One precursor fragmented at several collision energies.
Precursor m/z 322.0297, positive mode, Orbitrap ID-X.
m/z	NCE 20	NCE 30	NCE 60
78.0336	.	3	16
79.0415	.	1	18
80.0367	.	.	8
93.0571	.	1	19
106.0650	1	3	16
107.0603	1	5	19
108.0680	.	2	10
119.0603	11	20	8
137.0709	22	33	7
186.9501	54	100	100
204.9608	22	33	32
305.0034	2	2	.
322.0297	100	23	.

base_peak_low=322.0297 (C12H13BrN5O+); base_peak_high=186.9501 (C5H4BrN2O+)
1. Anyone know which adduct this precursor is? [M+H]+
2. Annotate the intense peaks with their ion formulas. 186.9501 C5H4BrN2O+; 119.0603 C7H7N2+; 107.0603 C6H7N2+; 79.0415 C5H5N+; 78.0336 C5H4N+
3. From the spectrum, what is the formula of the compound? C12H12BrN5O
4. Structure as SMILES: n1c(C(=O)NN=C(C)c2ccncc2)c(Br)cn1C
5. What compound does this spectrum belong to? 4-bromo-1-methyl-N'-[1-(4-pyridinyl)ethylidene]-1H-pyrazole-3-carbohydrazide
